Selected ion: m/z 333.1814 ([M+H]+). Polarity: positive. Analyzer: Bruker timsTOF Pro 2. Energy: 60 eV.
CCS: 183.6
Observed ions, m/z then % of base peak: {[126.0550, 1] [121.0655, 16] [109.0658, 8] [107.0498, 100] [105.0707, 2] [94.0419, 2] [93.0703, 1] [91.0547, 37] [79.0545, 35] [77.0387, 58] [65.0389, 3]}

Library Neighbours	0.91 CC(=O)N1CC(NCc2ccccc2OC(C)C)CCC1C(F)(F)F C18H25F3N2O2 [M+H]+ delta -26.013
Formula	C18H24N2O4
Groups	amide; imide; benzene ring
Name	3-(2,5-dioxopyrrolidin-1-yl)-N-{[2-(2-methylpropoxy)phenyl]methyl}propanamide
Smiles	CC(C)COc1ccccc1CNC(=O)CCN1C(=O)CCC1=O
